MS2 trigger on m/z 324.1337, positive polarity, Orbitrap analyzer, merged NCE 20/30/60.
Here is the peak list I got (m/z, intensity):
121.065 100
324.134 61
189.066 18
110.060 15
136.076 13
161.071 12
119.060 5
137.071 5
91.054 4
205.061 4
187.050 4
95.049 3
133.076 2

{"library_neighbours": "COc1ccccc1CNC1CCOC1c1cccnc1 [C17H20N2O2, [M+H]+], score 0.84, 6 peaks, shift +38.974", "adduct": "[M+H]+", "formula": "C18H17N3O3", "fragments": "189.066 C10H9N2O2+, 136.076 C8H10NO+, 121.065 C8H9O+", "rdbe": "12", "smiles": "c1cc(OC)ccc1CNC(=O)c1cnc2ccc(C)cn2c1=O"}
